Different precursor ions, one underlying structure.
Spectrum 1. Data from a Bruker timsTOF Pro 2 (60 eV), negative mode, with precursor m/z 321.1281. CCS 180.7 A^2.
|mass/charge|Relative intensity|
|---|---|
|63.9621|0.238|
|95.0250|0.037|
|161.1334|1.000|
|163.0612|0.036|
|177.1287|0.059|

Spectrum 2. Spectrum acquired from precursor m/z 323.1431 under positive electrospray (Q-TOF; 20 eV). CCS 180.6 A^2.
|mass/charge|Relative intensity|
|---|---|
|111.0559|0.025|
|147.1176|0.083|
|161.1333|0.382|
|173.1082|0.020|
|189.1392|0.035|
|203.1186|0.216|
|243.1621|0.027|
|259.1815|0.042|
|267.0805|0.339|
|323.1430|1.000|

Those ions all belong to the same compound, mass 322.1354 from 321.1281 as [M-H]-, 322.1358 from 323.1431 as [M+H]+.
{"formula": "C16H22N2O3S", "fragments": "from the [M-H]- precursor, 161.1334 C12H17-; 95.0250 C4H3N2O-; 63.9621 O2S-", "smiles": "Cc1conc1NS(=O)(=O)c1c(C)cc(C(C)(C)C)cc1C"}
